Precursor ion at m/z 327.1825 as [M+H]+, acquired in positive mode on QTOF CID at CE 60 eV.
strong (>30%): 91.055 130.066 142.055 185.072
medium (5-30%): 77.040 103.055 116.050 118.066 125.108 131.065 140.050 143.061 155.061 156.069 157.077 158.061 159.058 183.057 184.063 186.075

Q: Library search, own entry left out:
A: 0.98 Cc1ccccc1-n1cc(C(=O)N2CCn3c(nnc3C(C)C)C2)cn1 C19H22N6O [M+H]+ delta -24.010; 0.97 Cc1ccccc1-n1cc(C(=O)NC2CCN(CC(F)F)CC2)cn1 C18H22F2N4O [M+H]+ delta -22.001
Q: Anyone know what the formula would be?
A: C18H22N4O2
Q: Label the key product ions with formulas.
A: 185.072 C11H9N2O+; 183.057 C11H7N2O+; 157.077 C10H9N2+; 156.069 C10H8N2+; 155.061 C10H7N2+; 142.055 C9H6N2+; 125.108 C7H13N2+; 91.055 C7H7+
Q: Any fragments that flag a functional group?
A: 77.040 = phenyl
Q: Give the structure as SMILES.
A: c1nn(-c2ccccc2C)cc1C(=O)NC(C)CN1CCCC1=O
